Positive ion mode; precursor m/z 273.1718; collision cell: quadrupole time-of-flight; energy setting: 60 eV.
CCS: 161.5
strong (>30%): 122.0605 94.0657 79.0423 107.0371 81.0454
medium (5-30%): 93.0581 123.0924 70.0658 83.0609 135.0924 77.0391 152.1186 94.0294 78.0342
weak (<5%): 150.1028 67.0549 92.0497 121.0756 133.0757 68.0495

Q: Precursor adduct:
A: [M+H]+
Q: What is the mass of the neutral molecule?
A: 272.1637
Q: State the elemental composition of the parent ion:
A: C15H21N4O+
Q: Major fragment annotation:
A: 123.0924 C7H11N2+; 122.0605 C7H8NO+; 94.0657 C6H8N+; 93.0581 C6H7N+; 83.0609 C4H7N2+; 81.0454 C4H5N2+; 79.0423 C5H5N+; 70.0658 C4H8N+
Q: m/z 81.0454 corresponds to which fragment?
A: C4H5N2+
Q: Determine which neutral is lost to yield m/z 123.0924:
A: C8H10N2O
Q: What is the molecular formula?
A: C15H20N4O
Q: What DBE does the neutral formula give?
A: 8
Q: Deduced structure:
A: C(C)c1[nH]ccc1C(=O)N1CCCC(c2ccn[nH]2)C1
